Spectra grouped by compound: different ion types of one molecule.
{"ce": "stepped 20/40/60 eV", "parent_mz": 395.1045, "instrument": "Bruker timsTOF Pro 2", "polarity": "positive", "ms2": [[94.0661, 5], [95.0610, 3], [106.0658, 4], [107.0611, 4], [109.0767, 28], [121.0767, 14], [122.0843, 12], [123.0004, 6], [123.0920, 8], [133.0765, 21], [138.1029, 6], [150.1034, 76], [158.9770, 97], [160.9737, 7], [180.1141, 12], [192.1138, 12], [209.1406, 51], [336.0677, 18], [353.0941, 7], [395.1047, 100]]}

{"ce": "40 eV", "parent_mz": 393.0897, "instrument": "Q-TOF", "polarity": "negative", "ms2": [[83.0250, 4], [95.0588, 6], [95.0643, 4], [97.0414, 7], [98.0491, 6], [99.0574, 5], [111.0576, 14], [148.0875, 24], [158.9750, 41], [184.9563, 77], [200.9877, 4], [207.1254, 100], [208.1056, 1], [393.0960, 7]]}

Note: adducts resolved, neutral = 394.0972 from 395.1045 as [M+H]+, 394.0970 from 393.0897 as [M-H]-.
Formula:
C18H20Cl2N4O2
Major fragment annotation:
from the [M+H]+ precursor, 209.1406 C10H17N4O+; 158.9770 C7H5Cl2+; 150.1034 C8H12N3+; 133.0765 C8H9N2+; 109.0767 C6H9N2+
Elucidated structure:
C(C)(=O)NC1CN(C(=O)Cc2cc(Cl)ccc2Cl)CC1c1ccnn1C
